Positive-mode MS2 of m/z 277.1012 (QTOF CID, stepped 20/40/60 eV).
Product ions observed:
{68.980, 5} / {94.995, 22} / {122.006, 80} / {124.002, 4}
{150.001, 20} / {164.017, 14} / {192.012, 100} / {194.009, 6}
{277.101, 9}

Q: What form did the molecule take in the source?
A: [M+H]+
Q: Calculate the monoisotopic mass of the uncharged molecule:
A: 276.0932
Q: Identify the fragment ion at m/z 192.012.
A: C9H6NO2S+
Q: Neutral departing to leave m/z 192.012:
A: C5H11N
Q: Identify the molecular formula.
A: C14H16N2O2S
Q: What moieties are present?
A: amide; thiophene
Q: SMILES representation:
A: CCN(C(=O)c1nc(-c2cccs2)oc1C)C1CC1
